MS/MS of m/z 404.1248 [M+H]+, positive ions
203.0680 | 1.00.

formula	C20H19F2N3O2S
precursor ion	C20H20F2N3O2S+
fragments	203.0680 C13H9F2+
groups	thioether, benzene ring, aryl fluoride
smiles	O=c1[nH]nc(SC(c2ccc(F)cc2)c2ccc(F)cc2)n1CC1CCCO1
instrument	Bruker timsTOF Pro 2
collision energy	20 eV
ccs	191.7
